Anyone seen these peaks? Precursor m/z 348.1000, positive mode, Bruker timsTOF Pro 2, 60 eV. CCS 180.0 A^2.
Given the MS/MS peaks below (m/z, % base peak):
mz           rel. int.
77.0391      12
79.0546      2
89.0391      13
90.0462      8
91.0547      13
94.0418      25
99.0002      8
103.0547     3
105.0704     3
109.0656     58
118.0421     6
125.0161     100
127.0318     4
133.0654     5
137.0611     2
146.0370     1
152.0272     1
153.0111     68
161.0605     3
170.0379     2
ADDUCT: [M+H]+
NEUTRAL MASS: 347.0924
PRECURSOR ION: C18H19ClNO4+
FRAGMENTS: 153.0111 C8H6ClO+; 125.0161 C7H6Cl+; 109.0656 C7H9O+
DIAGNOSTIC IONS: 125.0161 = chlorobenzyl, 91.0547 = benzyl/tropylium, 77.0391 = phenyl
FORMULA: C18H18ClNO4
RDBE: 10
GROUPS: carboxylic acid, amide, methoxy, benzene ring, aryl chloride
SMILES: COc1cccc(C(CC(=O)O)NC(=O)c2cccc(C)c2Cl)c1
